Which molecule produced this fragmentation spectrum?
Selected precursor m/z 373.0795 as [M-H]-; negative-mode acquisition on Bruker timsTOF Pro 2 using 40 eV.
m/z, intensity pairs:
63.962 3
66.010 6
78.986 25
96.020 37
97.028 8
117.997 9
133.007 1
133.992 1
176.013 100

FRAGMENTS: 176.013 C4H6N3O3S-; 96.020 C3H2N3O-; 78.986 CH3O2S-; 66.010 C2N3-
FORMULA: C14H16F2N4O4S
RDBE: 8
GROUPS: urea; benzene ring; aryl fluoride
NAME: 1-[2-(2,4-difluorophenyl)propyl]-3-[3-(methanesulfonylmethyl)-1,2,4-oxadiazol-5-yl]urea
SMILES: c1(F)ccc(C(C)CNC(=O)Nc2nc(CS(C)(=O)=O)no2)c(F)c1
